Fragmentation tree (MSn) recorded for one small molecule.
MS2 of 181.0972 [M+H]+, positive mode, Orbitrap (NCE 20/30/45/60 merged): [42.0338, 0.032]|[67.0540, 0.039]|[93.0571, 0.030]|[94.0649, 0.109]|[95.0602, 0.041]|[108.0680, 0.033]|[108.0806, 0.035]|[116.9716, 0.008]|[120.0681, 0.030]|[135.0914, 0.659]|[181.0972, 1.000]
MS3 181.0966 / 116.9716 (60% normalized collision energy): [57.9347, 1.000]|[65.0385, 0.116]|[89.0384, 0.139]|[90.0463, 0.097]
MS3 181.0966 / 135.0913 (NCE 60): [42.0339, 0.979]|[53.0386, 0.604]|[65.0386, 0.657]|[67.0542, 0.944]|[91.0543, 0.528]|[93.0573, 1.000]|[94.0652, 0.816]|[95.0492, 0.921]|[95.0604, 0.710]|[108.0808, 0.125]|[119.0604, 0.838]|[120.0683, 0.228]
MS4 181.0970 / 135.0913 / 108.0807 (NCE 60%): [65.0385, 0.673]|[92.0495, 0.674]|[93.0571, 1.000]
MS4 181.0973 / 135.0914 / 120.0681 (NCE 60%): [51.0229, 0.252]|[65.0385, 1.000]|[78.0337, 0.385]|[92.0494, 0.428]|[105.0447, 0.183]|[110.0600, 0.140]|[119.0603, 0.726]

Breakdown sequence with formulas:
C9H13N2O2+, minus CH2O2 gives C8H11N2+, minus CHN gives C7H10N+
C9H13N2O2+, minus CH2O2 gives C8H11N2+, minus CH3 gives C7H8N2+
{"formula": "C9H12N2O2", "smiles": "Cn1cc2c(n1)CCCC2C(=O)O"}
